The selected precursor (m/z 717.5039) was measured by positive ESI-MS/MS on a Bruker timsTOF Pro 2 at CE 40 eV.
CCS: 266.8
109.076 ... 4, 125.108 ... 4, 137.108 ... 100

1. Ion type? [2M+H]+
2. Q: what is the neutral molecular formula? C19H30N6O
3. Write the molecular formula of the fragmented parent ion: C38H61N12O2+
4. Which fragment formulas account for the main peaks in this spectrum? 137.108 C8H13N2+, 125.108 C7H13N2+, 109.076 C6H9N2+
5. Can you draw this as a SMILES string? CCn1nc(C)c(CNCC2CCC(=O)N(C)C2c2cnn(C)c2)c1C
